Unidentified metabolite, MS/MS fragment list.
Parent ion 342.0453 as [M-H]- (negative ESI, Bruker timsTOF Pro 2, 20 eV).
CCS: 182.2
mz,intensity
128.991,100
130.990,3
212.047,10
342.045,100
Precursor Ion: C17H10ClFN3O2-
Formula: C17H11ClFN3O2
Smiles: c1c(Cl)ccc(F)c1C(=O)Nc1cccc(Oc2cnccn2)c1
Name: 5-chloro-2-fluoro-N-[3-(pyrazin-2-yloxy)phenyl]benzamide
